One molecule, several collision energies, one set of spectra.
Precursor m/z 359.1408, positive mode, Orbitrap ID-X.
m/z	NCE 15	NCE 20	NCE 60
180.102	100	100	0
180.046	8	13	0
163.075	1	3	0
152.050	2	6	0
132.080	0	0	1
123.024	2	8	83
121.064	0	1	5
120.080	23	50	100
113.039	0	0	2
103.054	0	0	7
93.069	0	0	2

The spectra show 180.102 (C10H14NO2+) as the strongest signal at low energy, with 120.080 (C8H10N+) taking its place at high energy.
Question: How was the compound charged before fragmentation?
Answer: [M+H]+
Question: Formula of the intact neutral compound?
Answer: C19H19FN2O4
Question: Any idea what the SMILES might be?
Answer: COC(=O)C(Cc1ccccc1)NC(=O)CNC(=O)c1ccc(F)cc1
